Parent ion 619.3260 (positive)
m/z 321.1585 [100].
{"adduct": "[2M+Na]+", "neutral_mass": "298.1681", "formula": "C18H22N2O2", "precursor_ion": "C36H44N4NaO4+", "fragments": "321.1585 C18H22N2NaO2+", "instrument": "Bruker timsTOF Pro 2", "collision_energy": "stepped 20/40/60 eV", "ccs": "251.6"}
